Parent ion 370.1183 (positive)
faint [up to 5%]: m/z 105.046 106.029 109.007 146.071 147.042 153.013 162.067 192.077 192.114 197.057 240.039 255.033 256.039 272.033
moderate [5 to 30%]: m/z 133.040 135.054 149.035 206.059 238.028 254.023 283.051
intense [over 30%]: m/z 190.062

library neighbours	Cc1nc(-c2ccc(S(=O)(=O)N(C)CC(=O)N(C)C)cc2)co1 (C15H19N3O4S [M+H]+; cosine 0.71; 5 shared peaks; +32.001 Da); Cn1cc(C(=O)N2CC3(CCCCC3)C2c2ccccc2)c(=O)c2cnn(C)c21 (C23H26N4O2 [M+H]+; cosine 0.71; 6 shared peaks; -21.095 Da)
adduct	[M+H]+
formula	C14H19N5O5S
precursor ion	C14H20N5O5S+
fragments	283.051 C10H11N4O4S+; 254.023 C9H8N3O4S+; 238.028 C9H8N3O3S+; 192.077 C9H10N3O2+; 190.062 C9H8N3O2+; 162.067 C8H8N3O+; 109.007 CH5N2O2S+
smiles	CC(C)NC(=O)CNS(=O)(=O)c1cnc2c(c1)c(=O)n(C)c(=O)n2C
instrument	Bruker timsTOF Pro 2
collision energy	40 eV
ccs	191.9
